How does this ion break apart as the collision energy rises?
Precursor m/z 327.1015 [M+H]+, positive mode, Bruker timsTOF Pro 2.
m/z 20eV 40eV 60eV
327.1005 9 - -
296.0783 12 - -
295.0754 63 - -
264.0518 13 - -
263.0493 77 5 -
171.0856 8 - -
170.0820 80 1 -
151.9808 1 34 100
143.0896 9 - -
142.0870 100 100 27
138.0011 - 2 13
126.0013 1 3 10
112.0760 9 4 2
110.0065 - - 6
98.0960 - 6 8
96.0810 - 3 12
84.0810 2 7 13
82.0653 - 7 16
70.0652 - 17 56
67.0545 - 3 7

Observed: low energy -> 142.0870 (C7H12NO2+) base peak; high energy -> 151.9808 (C6H2NO2S+) base peak.
Top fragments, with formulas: 295.0754 C13H15N2O4S+, 263.0493 C12H11N2O3S+, 170.0820 C8H12NO3+, 151.9808 C6H2NO2S+, 142.0870 C7H12NO2+, 138.0011 C6H4NOS+, 126.0013 C5H4NOS+, 96.0810 C6H10N+
Predicted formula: C14H18N2O5S
Structure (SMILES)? O(C)C(=O)c1sccc1NC(=O)C1CCCN(C(=O)OC)C1
Which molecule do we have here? methyl 3-{[2-(methoxycarbonyl)thiophen-3-yl]carbamoyl}piperidine-1-carboxylate
